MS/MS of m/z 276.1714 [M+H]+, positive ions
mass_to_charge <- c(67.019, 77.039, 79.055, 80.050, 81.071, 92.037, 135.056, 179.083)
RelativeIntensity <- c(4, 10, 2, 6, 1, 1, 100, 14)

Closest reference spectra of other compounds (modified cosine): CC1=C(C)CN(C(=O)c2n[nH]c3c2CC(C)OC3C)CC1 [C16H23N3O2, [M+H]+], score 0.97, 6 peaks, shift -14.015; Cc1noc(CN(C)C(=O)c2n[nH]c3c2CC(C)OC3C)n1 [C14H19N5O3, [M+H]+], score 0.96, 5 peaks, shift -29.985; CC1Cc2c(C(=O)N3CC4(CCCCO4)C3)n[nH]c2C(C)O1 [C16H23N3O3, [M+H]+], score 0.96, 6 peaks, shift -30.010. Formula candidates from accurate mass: C8H21N9S (+0.2 ppm), C15H21N3O2 (+2.7 ppm), C13H26NO3P (-3.3 ppm), C14H26ClNO2 (-3.9 ppm); 9 CHNOPSFCl formulas within 10 ppm. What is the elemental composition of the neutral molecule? C15H21N3O2. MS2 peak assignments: 179.083 C9H11N2O2+; 135.056 C7H7N2O+; 77.039 C6H5+. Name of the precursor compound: rac-1-[(5R,7S)-5,7-dimethyl-1H,4H,5H,7H-pyrano[3,4-c]pyrazole-3-carbonyl]-4-methyl-1,2,3,6-tetrahydropyridine. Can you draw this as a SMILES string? O=C(c1n[nH]c2c1CC(C)OC2C)N1CC=C(C)CC1. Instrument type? Bruker timsTOF Pro 2. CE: 60 eV. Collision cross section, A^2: 165.9.
